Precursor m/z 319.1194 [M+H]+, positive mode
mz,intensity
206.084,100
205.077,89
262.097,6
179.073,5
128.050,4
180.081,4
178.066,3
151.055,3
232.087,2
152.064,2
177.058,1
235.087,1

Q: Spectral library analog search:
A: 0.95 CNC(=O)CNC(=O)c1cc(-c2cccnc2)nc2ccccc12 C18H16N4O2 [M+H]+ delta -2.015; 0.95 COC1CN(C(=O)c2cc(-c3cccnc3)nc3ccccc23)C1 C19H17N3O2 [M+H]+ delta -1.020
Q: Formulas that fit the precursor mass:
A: C11H19F4N2O2P (+0.3 ppm), C10H16ClFN8O (+0.5 ppm), C18H14N4O2 (+1.4 ppm), C15H18ClF3N2 (+3.3 ppm), C15H20F2O3S (+6.3 ppm); 61 CHNOPSFCl formulas within 10 ppm
Q: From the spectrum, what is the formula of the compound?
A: C18H14N4O2
Q: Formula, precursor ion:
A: C18H15N4O2+
Q: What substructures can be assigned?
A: amide; lactam; benzene ring; pyridine
Q: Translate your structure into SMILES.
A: O=C1CN(C(=O)c2cc(-c3cccnc3)nc3ccccc23)CN1
Q: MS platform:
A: Bruker timsTOF Pro 2
Q: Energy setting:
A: 60 eV
Q: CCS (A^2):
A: 185.5
